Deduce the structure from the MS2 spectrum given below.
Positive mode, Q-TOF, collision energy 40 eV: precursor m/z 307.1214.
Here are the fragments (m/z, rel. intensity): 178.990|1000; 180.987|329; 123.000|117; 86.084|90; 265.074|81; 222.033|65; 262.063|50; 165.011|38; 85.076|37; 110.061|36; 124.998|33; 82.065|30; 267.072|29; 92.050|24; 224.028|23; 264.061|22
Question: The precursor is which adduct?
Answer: [M+H]+
Question: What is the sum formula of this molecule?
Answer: C16H19ClN2O2
Question: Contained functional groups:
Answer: amide; tertiary amine; benzene ring; pyrrolidine; furan; aryl chloride
Question: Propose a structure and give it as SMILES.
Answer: CC1CN(C(=O)c2cc3cc(Cl)ccc3o2)CC1N(C)C
